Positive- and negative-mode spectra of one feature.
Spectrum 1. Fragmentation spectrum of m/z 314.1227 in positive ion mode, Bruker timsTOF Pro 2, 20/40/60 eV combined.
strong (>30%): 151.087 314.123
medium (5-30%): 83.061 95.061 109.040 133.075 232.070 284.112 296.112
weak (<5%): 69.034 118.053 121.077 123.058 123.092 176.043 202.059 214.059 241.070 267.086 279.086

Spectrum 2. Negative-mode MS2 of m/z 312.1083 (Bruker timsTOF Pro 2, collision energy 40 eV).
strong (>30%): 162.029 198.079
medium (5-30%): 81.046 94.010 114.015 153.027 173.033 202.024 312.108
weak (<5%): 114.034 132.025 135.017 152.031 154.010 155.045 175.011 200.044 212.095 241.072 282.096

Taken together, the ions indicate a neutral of 313.1154 from 314.1227 as [M+H]+; 313.1156 from 312.1083 as [M-H]-.
Question: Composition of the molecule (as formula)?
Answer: C13H14F3N5O
Question: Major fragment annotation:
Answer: from the [M+H]+ precursor, 296.112 C13H13F3N5+, 232.070 C9H9F3N3O+, 151.087 C8H11N2O+, 95.061 C5H7N2+, 83.061 C4H7N2+
Question: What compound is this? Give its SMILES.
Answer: n1nc(NC2CCOC2c2ccnn2C)ccc1C(F)(F)F
